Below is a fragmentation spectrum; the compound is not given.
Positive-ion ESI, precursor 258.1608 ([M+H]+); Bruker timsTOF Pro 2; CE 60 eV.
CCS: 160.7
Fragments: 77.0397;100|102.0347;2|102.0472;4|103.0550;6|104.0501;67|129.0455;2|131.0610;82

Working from [M+H]+: M = 258.1608 - 1.0073 = 257.1535 Da.
8 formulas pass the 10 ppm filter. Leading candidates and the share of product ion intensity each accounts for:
C12H20FN3O2 -1.7 ppm, 39%
C15H19N3O +2.8 ppm, 100%
C13H24NO2P -3.7 ppm, 39%
C10H19F4N3 +7.8 ppm, 0%
C8H16FN9 +8.8 ppm, 67%
Most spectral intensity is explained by C15H19N3O; it sits at +2.8 ppm with RDBE 8.
Which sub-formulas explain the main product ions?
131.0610 C8H7N2+, loss of C7H13NO
77.0397 C6H5+, loss of C9H15N3O; phenyl
All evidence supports C15H19N3O with the connectivity c1ccc2c(CN3CCOCC34CCC4)n[nH]c2c1.
Be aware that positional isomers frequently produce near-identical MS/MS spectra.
